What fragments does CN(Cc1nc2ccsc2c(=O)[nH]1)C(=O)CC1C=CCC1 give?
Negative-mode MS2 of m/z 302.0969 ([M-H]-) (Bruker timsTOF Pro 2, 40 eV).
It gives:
107.9920	4
150.9980	14
164.0057	9
192.0241	4
194.0394	100
CCS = 172.1
